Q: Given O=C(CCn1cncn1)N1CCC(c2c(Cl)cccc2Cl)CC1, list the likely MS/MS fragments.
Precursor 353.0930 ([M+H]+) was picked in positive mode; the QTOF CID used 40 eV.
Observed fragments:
+++ (30-100%):
284.0607 [C14H16Cl2NO+]; 213.0235 [C11H11Cl2+]; 178.0546 [C11H11Cl+]; 177.0469 [C11H10Cl+]; 158.9766 [C7H5Cl2+]
++ (5-30%):
256.0654 [C13H16Cl2N+]; 256.0293 [C12H12Cl2NO+]; 230.0499 [C11H14Cl2N+]; 228.0343 [C11H12Cl2N+]; 184.9923 [C9H7Cl2+]; 143.0858 [C11H11+]; 142.0777 [C11H10+]
+ (0-5%):
212.9874 [C10H7Cl2O+]; 199.0082 [C10H9Cl2+]; 170.9769 [C8H5Cl2+]; 163.0310 [C10H8Cl+]; 150.0230 [C9H7Cl+]; 141.0703 [C11H9+]
Ion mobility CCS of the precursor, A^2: 184.8
